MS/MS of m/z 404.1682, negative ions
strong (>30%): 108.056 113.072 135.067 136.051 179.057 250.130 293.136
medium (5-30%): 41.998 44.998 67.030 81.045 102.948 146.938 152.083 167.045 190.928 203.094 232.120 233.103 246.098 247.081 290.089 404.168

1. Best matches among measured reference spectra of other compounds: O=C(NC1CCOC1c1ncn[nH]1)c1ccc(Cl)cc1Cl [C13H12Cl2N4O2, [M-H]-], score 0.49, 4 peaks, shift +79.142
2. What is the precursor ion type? [M-H]-
3. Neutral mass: 405.1761
4. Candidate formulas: C17H23N7O5 (-1.5 ppm), C17H35Cl2FNO2P (-2.9 ppm), C25H24FNO3 (+3.6 ppm); 55 CHNOPSFCl formulas within 5 ppm
5. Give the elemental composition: C17H23N7O5
6. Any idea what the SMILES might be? CN1C(=O)CC(C(=O)NC(Cc2cnc[nH]2)C(=O)N2CCCC2C(N)=O)NC1=O
7. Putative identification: Taltirelin
8. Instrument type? Orbitrap ID-X
9. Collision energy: stepped or merged NCE 20/30/60
